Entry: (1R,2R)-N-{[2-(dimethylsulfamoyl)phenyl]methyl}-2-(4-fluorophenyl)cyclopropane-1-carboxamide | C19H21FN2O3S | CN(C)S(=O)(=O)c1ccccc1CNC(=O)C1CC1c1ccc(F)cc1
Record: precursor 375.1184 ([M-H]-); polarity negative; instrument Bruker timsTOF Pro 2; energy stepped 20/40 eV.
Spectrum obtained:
    Peak m/z    Rel. Int.   Annotation
--------------------------------------
     375.117          100 C19H20FN2O3S-
     332.083           25
     332.072           24 C17H15FNO3S-
     268.116           62
     268.111           27
     222.022            9   C10H8NO3S-
     141.001           13     C6H5O2S-
     140.999            9
     135.062           50
     108.012           66    C2H6NO2S-
